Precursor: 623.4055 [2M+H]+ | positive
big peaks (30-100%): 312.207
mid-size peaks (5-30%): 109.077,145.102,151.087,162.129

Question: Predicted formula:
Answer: C19H25N3O
Question: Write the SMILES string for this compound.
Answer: Cc1n[nH]c(C)c1CCC(=O)N1CC(C)CC1c1ccccc1
Question: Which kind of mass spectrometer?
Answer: Bruker timsTOF Pro 2
Question: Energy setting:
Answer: 20/40/60 eV combined
Question: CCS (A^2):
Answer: 247.8
